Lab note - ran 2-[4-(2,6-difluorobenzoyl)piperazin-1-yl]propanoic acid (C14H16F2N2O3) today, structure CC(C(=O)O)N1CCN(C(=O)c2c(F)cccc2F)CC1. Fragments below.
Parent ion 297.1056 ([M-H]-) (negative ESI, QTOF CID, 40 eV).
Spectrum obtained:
mz:
93.0151; 113.0212; 73.0101
Int.:
1000; 889; 108
annotation:
C6H2F-; C6H3F2-; -
Collision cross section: 172.8
